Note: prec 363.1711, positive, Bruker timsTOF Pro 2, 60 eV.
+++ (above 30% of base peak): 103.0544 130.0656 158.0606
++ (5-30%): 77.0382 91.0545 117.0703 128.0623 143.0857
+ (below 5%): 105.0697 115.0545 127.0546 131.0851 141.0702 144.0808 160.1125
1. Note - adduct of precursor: [M+H]+
2. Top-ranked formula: C22H22N2O3
3. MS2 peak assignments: 158.0606 C10H8NO+; 130.0656 C9H8N+; 128.0623 C10H8+; 103.0544 C8H7+; 91.0545 C7H7+
4. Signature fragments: 77.0382 = phenyl
5. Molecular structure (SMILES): Cc1ccc2cc(C(=O)N3CCC(C(=O)O)(c4ccccc4)CC3)[nH]c2c1
